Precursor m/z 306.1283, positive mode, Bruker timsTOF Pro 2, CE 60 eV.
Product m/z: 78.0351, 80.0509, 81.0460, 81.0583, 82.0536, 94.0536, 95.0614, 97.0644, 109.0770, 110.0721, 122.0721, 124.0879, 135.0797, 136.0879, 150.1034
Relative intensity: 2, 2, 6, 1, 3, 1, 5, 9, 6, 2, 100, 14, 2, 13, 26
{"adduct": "[M+H]+", "formula": "C15H19N3O2S", "smiles": "COc1ccc(S(=O)Cc2nnc(C3CCC3)n2C)cc1"}
